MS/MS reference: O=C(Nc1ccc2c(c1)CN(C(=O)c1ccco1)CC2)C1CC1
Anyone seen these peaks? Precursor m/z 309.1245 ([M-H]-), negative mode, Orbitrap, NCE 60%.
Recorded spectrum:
{"MZ": [41.0029, 41.9982, 67.0185, 95.0140, 118.0660, 145.0770, 186.0922, 199.0873, 213.1031, 241.0982, 309.1245], "rel_int": [260, 417, 254, 124, 555, 247, 1000, 535, 360, 278, 209], "annotation": ["C2HO-", "CNO-", "C4H3O-", "C5H3O2-", "C8H8N-", "C9H9N2-", "C12H12NO-", "C12H11N2O-", "C13H13N2O-", "C14H13N2O2-", "C18H17N2O3-"]}
